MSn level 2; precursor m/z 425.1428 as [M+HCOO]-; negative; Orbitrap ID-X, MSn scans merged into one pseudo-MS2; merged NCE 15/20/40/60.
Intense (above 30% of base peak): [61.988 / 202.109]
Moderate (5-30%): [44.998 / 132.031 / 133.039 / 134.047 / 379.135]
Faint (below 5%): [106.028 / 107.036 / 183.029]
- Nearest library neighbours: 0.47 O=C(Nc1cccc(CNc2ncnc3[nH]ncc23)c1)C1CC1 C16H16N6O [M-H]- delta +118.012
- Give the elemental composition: C15H20N6O6
- Top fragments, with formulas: 202.109 C10H12N5-, 133.039 C5H3N5-, 61.988 NO3-
- Structurally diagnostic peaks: 134.047 = deprotonated adenine
- To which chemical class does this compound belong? Nucleosides, nucleotides, and analogues / Purine nucleosides
- Compound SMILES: C1(n2cnc3c(NC4CCCC4)ncnc32)OC(CO[N+](=O)[O-])C(O)C1O
- Proposed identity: Trabodenoson
